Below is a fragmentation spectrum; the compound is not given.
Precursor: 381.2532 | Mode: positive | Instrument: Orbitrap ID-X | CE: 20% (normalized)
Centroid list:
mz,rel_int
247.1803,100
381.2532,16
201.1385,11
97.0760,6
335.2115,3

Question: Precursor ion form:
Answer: [M+H]+
Question: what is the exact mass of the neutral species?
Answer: 380.2464
Question: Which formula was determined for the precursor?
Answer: C24H33N2O2+
Question: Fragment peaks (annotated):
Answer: 335.2115 C22H27N2O+; 247.1803 C15H23N2O+; 201.1385 C13H17N2+; 97.0760 C5H9N2+
Question: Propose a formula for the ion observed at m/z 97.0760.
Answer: C5H9N2+
Question: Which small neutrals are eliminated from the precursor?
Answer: C2H6O (ethanol) to 335.2115
Question: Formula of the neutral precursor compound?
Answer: C24H32N2O2
Question: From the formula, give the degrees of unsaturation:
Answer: 10
Question: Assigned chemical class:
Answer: Organooxygen compounds / Carbonyl compounds
Question: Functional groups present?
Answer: ketone; tertiary amine; benzene ring; piperazine
Question: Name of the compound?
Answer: Eprazinone
Question: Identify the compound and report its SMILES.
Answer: CCOC(CN1CCN(CC(C)C(=O)c2ccccc2)CC1)c1ccccc1
